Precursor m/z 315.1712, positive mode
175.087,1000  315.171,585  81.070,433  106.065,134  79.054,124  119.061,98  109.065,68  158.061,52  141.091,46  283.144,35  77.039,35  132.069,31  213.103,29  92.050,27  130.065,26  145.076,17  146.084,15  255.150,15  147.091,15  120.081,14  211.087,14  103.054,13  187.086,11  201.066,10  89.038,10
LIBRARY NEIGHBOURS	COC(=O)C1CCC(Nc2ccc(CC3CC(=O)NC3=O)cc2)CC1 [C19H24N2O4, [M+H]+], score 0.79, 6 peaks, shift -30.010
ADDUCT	[M+H]+
FORMULA	C18H22N2O3
PRECURSOR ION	C18H23N2O3+
FRAGMENTS	175.087 C10H11N2O+; 106.065 C7H8N+; 81.070 C6H9+
SMILES	COC(=O)C1CCC(Nc2cccc(-c3nc(C)co3)c2)CC1
INSTRUMENT	Bruker timsTOF Pro 2
COLLISION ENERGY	stepped 20/40/60 eV
CCS	169.7
